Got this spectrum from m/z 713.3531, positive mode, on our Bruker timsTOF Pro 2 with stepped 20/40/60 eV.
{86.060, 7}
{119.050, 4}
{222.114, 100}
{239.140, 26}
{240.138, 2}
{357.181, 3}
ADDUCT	[2M+H]+
FORMULA	C20H24N2O4
GROUPS	amide, methoxy, secondary amine, benzene ring
SMILES	CCNC(=O)COc1ccc(CNC2COc3ccccc32)cc1OC
NAME	2-(4-{[(2,3-dihydro-1-benzofuran-3-yl)amino]methyl}-2-methoxyphenoxy)-N-ethylacetamide
